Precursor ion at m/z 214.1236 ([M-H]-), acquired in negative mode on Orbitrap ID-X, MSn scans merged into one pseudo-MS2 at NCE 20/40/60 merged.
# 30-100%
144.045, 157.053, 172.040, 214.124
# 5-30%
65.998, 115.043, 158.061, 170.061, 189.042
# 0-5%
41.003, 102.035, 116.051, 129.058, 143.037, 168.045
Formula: C14H17NO
Class: Organoheterocyclic compounds / Quinolines and derivatives
Name: 2-Pentyl-1H-quinolin-4-one
Smiles: CCCCCc1cc(=O)c2ccccc2[nH]1
